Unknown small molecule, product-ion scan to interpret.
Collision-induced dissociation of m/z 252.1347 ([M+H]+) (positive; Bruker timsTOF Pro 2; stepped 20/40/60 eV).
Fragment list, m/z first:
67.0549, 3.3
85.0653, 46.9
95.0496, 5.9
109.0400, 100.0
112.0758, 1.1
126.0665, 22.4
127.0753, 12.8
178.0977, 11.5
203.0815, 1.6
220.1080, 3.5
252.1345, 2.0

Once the [M+H]+ adduct is accounted for, M = 252.1347 - 1.0073 = 251.1274 Da.
Accurate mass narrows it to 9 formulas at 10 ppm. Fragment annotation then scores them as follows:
C12H17N3O3 +1.7 ppm, 99%
C10H22NO4P -4.9 ppm, 97%
C11H22ClNO3 -5.6 ppm, 77%
C10H14FN7 -8.2 ppm, 91%
Candidate C12H17N3O3 preferred (+1.7 ppm, RDBE 6); candidates such as C10H22NO4P achieve the same coverage only with more heteroatom kinds.
Observed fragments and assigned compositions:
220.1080 C11H14N3O2+, loss of methanol (CH4O)
178.0977 C9H12N3O+, loss of C3H6O2 (methyl acetate or propionic acid)
127.0753 C7H11O2+, loss of C5H7N3O
126.0665 C5H8N3O+, loss of C7H10O2
109.0400 C5H5N2O+, loss of C7H13NO2
95.0496 C6H7O+, loss of C6H11N3O2
85.0653 C5H9O+, loss of C7H9N3O2
Output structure COC(=O)CC(NC(=O)c1cc(C)n[nH]1)C1CC1, formula C12H17N3O3.
